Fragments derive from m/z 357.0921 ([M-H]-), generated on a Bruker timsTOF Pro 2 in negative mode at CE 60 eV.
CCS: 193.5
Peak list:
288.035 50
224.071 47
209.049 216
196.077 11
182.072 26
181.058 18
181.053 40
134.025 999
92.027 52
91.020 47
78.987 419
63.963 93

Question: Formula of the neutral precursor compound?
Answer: C18H18N2O4S
Question: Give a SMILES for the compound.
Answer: CS(=O)(=O)c1cccc(C(=O)Nc2cccc(OCCCC#N)c2)c1
